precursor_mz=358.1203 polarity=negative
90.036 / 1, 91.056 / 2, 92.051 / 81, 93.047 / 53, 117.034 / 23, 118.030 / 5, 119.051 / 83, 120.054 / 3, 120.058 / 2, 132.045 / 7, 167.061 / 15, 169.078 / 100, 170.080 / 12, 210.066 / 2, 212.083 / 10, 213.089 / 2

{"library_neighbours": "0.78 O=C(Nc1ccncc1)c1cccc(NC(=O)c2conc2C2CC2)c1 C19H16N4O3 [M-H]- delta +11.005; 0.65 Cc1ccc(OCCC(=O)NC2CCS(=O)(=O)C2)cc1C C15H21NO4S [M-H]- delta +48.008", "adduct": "[M-H]-", "candidate_formulas": "C10H22FN5O6S (+0.3 ppm), C16H20F3N3OS (-1.0 ppm), C21H17N3O3 (+1.6 ppm), C15H25ClF3NOS (-6.0 ppm), C9H14F5N9O (+9.5 ppm); 85 CHNOPSFCl formulas within 10 ppm", "formula": "C21H17N3O3", "smiles": "c1ccc2c(c1)OC(C(=O)Nc1cccc(C(=O)Nc3ccncc3)c1)C2", "name": "N-{3-[(pyridin-4-yl)carbamoyl]phenyl}-2,3-dihydro-1-benzofuran-2-carboxamide", "instrument": "Bruker timsTOF Pro 2", "collision_energy": "60 eV", "ccs": "193.7"}
